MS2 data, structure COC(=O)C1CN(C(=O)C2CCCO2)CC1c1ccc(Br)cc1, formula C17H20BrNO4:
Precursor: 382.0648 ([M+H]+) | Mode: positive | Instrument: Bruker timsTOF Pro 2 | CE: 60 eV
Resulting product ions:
m/e = 71.050, 116.062, 128.063, 130.066, 134.071, 144.058, 144.083, 145.088
intensity = 800, 752, 999, 319, 254, 648, 279, 384
